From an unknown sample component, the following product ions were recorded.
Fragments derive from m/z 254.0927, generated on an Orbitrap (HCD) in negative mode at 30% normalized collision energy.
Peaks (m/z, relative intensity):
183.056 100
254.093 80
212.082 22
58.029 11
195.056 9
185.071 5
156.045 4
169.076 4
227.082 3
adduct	[M-H]-
neutral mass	255.1008
precursor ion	C14H12N3O2-
fragments	212.082 C12H10N3O-, 183.056 C11H7N2O-, 58.029 C2H4NO-
neutral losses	C2H2O (ketene) to 212.082
formula	C14H13N3O2
rdbe	10
groups	amide; lactam; nitrile; benzene ring; pyrrolidine
smiles	CC(=O)N1CC(C#N)C2(C1)C(=O)Nc1ccccc12
